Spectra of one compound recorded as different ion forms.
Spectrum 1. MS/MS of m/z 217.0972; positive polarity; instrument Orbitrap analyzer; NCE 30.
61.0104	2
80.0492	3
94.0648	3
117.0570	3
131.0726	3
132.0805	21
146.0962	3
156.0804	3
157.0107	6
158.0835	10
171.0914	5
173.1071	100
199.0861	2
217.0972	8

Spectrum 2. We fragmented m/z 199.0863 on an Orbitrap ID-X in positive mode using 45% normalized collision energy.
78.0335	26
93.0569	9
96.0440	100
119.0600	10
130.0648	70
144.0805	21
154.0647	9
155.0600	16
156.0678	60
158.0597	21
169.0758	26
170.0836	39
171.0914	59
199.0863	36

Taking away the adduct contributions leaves 216.0899 from 217.0972 as [M+H]+, 216.0896 from 199.0863 as [M+H-H2O]+.
1. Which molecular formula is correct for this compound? C12H12N2O2
2. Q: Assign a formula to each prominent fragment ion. from the [M+H]+ precursor, 173.1071 C11H13N2+; 171.0914 C11H11N2+; 158.0835 C10H10N2+; 94.0648 C6H8N+; 80.0492 C5H6N+
3. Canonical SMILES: Cc1cc(C(=O)O)c(C)n1-c1ccccn1
